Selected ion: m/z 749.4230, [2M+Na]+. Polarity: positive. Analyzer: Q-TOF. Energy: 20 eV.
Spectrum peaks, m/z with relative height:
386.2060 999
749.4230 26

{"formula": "C19H29N3O4"}
